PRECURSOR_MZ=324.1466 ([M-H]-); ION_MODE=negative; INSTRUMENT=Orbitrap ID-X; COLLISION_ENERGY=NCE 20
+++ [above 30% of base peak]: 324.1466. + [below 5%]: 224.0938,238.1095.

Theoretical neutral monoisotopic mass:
325.1539
Write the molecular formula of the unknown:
C17H19N5O2
Which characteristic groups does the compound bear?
alcohol; benzene ring; pyrazole; pyrimidine
Write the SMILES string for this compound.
Cc1nc(NCC2(O)CCOC2)c2cnn(-c3ccccc3)c2n1
